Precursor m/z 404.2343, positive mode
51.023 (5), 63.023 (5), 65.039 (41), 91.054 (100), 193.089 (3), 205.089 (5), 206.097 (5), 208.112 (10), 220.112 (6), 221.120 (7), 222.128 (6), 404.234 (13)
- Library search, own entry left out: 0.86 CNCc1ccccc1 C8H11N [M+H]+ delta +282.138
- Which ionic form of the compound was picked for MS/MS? [M+H]+
- Which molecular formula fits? C25H29N3O2
- Which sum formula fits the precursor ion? C25H30N3O2+
- Give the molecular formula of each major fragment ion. 222.128 C16H16N+, 221.120 C16H15N+, 208.112 C15H14N+, 91.054 C7H7+, 65.039 C5H5+
- Which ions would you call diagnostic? 91.054 = benzyl/tropylium
- What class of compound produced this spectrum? Organoheterocyclic compounds > Quinolines and derivatives > Indoloquinolines
- Structure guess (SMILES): CN1CC(CNC(=O)OCc2ccccc2)CC2c3cccc4c3c(cn4C)CC21
- Any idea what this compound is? metergoline
- Instrument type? Orbitrap ID-X, MSn scans merged into one pseudo-MS2
- CE: merged NCE 20/40/45/60
